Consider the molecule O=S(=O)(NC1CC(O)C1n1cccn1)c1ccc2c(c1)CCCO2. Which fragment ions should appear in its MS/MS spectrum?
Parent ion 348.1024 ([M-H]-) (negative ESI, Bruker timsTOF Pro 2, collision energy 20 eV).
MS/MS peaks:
197.0280, 18 = C9H9O3S-; 212.0388, 100 = C9H10NO3S-; 238.0546, 17 = C11H12NO3S-; 303.0811, 3 = C15H15N2O3S-; 330.0917, 49 = C16H16N3O3S-; 348.1028, 7 = C16H18N3O4S-
